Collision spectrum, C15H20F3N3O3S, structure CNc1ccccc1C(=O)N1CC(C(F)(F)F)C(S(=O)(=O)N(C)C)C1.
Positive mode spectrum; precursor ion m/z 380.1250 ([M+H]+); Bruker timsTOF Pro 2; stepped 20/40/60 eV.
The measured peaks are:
Big peaks [> 30 %]: 134.061. Mid-size peaks [5–30 %]: 77.039, 91.054, 106.065, 116.050, 380.126. Small peaks [≤ 5 %]: 79.054.
CCS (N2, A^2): 173.3
